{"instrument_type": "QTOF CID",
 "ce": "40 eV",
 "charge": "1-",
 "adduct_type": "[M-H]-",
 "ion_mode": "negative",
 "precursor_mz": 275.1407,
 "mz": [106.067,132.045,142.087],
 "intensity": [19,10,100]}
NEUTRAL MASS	276.1474
CANDIDATE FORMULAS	C8H20N8OS (-0.4 ppm), C15H20N2O3 (+2.1 ppm), C8H17FN8O2 (+7.7 ppm), C15H23ClF2 (+8.5 ppm); 13 CHNOPSFCl formulas within 10 ppm
FORMULA	C15H20N2O3
PRECURSOR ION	C15H19N2O3-
SMILES	Cc1ccncc1CC(=O)N1CCC(C)(C(=O)O)CC1
